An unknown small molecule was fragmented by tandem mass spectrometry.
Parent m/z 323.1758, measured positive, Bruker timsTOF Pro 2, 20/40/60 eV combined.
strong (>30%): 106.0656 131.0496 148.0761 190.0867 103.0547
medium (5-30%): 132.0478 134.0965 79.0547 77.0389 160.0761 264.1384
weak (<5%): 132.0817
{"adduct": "[M+H]+", "formula": "C20H22N2O2", "smiles": "c12ccccc1N(C(=O)CC(NC(C)=O)c1ccccc1)CCC2"}
